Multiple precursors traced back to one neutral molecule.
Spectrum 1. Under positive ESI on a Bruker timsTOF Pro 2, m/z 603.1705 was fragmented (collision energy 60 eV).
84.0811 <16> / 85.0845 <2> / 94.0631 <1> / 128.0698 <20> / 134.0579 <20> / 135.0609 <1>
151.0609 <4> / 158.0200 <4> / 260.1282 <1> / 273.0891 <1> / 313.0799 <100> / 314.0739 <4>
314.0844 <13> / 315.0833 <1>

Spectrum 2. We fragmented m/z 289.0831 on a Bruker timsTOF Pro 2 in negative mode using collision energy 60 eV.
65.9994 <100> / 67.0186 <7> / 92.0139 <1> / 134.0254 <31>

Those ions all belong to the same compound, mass 290.0906 from 603.1705 as [2M+Na]+, 290.0904 from 289.0831 as [M-H]-.
FORMULA	C14H14N2O5
FRAGMENTS	from the [M-H]- precursor, 134.0254 C7H4NO2-; 67.0186 C4H3O-; 65.9994 C3NO-
SMILES	C1(C(=O)O)CCCN(C(=O)c2cc(-c3ccco3)on2)C1
